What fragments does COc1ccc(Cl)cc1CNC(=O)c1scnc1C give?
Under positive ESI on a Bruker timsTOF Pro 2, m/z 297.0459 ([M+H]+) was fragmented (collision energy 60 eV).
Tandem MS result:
(125.0157,1.00); (89.0387,0.57); (100.0219,0.50); (98.9998,0.30); (73.0109,0.27); (91.0526,0.15); (99.0138,0.15); (70.9954,0.15); (156.0215,0.10); (72.0031,0.09); (126.0008,0.08); (98.0059,0.04); (92.0619,0.03)
CCS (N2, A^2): 171.5
